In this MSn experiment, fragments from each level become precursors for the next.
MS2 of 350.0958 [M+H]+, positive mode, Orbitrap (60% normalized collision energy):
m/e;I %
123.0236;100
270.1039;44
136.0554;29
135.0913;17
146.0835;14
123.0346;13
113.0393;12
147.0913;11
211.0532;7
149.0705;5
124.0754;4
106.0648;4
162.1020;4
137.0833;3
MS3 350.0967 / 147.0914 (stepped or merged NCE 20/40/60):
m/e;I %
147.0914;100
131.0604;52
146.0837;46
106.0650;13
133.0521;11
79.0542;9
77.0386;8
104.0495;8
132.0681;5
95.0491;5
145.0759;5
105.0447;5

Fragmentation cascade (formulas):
C16H17FN3O3S+, minus C7H6FNO3S gives C9H11N2+
- what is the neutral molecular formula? C16H16FN3O3S
- Structure, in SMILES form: Cc1cc2c(cc1NC(=O)c1cccc(F)c1)N(C)S(=O)(=O)N2C
